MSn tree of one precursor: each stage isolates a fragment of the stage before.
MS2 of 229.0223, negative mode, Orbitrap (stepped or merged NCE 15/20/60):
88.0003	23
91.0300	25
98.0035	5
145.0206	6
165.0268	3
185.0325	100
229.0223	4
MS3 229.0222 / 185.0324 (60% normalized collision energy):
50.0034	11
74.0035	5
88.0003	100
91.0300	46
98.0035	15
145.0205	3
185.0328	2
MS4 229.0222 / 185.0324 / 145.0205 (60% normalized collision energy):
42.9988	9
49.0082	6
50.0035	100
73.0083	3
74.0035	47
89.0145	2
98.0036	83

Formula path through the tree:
C9H4F3N2O2-, minus CO2 gives C8H4F3N2-, minus F2H2 gives C8H2FN2-
1. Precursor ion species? [M-H]-
2. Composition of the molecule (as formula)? C9H5F3N2O2
3. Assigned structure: c1(C(=O)O)c(C(F)(F)F)nc2ccccn12
